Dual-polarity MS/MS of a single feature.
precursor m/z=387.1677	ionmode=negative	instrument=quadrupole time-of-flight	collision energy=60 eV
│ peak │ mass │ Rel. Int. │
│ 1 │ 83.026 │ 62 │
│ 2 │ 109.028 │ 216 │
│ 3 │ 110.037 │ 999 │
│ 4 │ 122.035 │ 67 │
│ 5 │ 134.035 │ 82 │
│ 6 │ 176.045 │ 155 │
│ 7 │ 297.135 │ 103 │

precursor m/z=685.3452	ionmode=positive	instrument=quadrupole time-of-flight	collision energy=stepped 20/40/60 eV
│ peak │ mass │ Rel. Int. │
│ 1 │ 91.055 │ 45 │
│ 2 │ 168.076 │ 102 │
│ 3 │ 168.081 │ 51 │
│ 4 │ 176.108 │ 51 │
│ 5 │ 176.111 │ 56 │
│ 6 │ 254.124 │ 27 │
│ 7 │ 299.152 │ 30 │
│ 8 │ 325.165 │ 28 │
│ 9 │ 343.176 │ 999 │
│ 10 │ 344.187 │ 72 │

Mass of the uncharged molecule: 342.1695 from 387.1677 as [M+HCOO]-; 342.1690 from 685.3452 as [2M+H]+.
formula	C18H22N4O3
fragments	from the [2M+H]+ precursor, 343.176 C18H23N4O3+, 176.108 C11H14NO+, 168.081 C12H10N+, 168.076 C7H10N3O2+, 91.055 C7H7+
smiles	CN1C(=O)CC(CNc2cncc(OCCO)n2)C1c1ccccc1
